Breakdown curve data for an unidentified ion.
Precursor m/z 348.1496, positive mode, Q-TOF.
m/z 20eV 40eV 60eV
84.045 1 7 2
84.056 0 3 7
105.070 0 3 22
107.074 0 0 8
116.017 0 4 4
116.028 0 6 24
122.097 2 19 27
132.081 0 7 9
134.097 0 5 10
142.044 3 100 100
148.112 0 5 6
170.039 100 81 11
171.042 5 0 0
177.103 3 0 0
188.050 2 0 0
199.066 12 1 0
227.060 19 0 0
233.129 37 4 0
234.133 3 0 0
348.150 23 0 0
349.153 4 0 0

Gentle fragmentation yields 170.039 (C6H8N3OS+) as the main ion, while stronger fragmentation makes 142.044 (C5H8N3S+) the main ion.
{"adduct": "[M+H]+", "fragments": "233.129 C13H17N2O2+, 199.066 C7H11N4OS+, 170.039 C6H8N3OS+, 142.044 C5H8N3S+, 134.097 C9H12N+, 122.097 C8H12N+, 116.028 C3H6N3S+, 105.070 C8H9+", "formula": "C16H21N5O2S", "smiles": "Cc1cccc(C)c1NC(=O)CNC(=O)C(C)Sc1nncn1C", "name": "N-{[(2,6-dimethylphenyl)carbamoyl]methyl}-2-[(4-methyl-4H-1,2,4-triazol-3-yl)sulfanyl]propanamide"}
